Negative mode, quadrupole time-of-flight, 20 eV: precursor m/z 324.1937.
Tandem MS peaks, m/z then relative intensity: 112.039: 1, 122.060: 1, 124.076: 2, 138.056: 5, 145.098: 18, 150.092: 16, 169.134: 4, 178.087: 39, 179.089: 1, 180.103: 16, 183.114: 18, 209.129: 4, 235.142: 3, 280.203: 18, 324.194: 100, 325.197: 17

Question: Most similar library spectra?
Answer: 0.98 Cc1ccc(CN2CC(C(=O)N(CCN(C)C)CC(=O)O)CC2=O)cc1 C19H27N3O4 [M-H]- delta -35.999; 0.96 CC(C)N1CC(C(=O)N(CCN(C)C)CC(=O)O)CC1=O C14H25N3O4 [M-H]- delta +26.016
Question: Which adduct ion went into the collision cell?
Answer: [M-H]-
Question: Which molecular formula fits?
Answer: C16H27N3O4
Question: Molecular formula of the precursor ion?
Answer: C16H26N3O4-
Question: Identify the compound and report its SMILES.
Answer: CN(C)CCN(CC(=O)O)C(=O)C1CC(=O)N(C2CCCC2)C1
